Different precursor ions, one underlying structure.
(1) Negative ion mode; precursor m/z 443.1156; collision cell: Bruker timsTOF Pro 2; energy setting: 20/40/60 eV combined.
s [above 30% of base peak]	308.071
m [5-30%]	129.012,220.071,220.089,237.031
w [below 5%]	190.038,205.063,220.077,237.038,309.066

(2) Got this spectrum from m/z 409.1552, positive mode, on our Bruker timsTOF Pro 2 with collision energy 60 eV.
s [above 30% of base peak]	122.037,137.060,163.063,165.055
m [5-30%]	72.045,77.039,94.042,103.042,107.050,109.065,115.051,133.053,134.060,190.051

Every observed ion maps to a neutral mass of 408.1462 from 443.1156 as [M+Cl]-, 408.1479 from 409.1552 as [M+H]+.
What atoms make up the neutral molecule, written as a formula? C18H24N4O5S. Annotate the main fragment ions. from the [M+H]+ precursor, 137.060 C8H9O2+, 115.051 C4H7N2O2+, 109.065 C7H9O+, 107.050 C7H7O+, 77.039 C6H5+. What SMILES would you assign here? COc1cc(OC)cc(-c2nnc(SC(C)C(=O)NC(=O)NC(C)(C)C)o2)c1. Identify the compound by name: 3-tert-butyl-1-(2-{[5-(3,5-dimethoxyphenyl)-1,3,4-oxadiazol-2-yl]sulfanyl}propanoyl)urea.
